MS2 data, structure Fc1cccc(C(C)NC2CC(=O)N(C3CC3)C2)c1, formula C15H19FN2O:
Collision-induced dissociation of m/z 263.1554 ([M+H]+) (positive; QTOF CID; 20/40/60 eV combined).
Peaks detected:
- high (30-100%): 141.1027 [C7H13N2O+] 123.0608 [C8H8F+] 103.0547 [C8H7+] 99.0920 [C5H11N2+] 82.0657 [C5H8N+] 77.0392
- mid (5-30%): 221.1454 [C13H18FN2+] 124.0761 [C7H10NO+] 96.0812 [C6H10N+] 80.0499 [C5H6N+]
- low (0-5%): 263.1553 [C15H20FN2O+] 97.0450 [C6H6F+]
